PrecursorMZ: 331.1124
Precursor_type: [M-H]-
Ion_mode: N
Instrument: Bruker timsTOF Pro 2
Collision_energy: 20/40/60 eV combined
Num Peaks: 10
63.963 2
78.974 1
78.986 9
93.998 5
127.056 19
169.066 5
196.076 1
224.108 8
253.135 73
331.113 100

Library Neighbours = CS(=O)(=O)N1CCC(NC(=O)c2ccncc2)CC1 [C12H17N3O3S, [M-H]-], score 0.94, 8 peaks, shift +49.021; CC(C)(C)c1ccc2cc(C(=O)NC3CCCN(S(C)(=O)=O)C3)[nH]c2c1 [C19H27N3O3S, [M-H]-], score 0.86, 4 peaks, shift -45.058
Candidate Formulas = C17H20N2O3S (+0.6 ppm), C13H24F3O2PS (+3.0 ppm), C13H19F2N4O2P (-5.1 ppm); 72 CHNOPSFCl formulas within 10 ppm
Formula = C17H20N2O3S
Smiles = CS(=O)(=O)N1CCC(NC(=O)c2ccc3ccccc3c2)CC1
Name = N-(1-methanesulfonylpiperidin-4-yl)naphthalene-2-carboxamide
